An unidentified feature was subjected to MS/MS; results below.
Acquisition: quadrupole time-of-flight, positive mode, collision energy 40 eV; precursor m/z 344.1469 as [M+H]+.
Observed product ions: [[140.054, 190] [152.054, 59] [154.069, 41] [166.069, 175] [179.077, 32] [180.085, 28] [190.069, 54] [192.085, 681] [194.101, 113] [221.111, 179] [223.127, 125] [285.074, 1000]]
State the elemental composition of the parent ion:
C15H26N3O2S2+
Composition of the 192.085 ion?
C11H14NS+
Which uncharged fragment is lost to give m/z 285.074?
C3H9N
Anyone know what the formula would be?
C15H25N3O2S2
What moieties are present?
sulfonamide; piperidine; thiazole
Putative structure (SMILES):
CC(C)NS(=O)(=O)N1CCCC(c2nc3c(s2)CCCC3)C1
